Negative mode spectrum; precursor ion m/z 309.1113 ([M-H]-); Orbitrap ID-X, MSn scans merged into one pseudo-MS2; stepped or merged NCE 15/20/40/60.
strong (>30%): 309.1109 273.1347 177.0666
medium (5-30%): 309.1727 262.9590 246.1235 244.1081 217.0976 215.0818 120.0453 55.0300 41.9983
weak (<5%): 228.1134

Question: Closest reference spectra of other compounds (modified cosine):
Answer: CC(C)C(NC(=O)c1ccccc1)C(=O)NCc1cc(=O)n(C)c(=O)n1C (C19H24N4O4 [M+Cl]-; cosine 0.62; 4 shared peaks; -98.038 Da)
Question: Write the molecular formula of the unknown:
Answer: C14H19ClN4O2
Question: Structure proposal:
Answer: O=C(N)C(CCCN=C(N)CCl)NC(=O)c1ccccc1
Question: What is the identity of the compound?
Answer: Cl-amidine
